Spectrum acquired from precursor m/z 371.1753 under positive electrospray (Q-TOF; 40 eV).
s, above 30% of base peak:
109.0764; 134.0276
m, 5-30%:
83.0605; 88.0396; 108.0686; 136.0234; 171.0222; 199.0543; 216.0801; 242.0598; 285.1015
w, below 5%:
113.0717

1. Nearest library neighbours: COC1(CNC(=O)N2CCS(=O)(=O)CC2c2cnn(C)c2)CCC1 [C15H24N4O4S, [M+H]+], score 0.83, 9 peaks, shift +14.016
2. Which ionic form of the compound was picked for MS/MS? [M+H]+
3. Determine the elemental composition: C16H26N4O4S
4. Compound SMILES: Cn1cc(C2CS(=O)(=O)CCN2C(=O)NCCOC2CCCC2)cn1
5. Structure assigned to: N-[2-(cyclopentyloxy)ethyl]-3-(1-methyl-1H-pyrazol-4-yl)-1,1-dioxo-1lambda6-thiomorpholine-4-carboxamide
